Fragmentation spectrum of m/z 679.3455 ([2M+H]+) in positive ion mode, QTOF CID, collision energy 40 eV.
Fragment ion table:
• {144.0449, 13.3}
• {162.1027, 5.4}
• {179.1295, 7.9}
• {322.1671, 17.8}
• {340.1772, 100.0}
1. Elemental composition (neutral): C18H21N5O2
2. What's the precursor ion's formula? C36H43N10O4+
3. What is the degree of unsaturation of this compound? 11
4. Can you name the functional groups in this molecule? amide; alcohol; pyridine
5. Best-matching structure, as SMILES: c1ccc2cc(C(=O)NCC3CC(c4nncn4C)CC3O)cn2c1
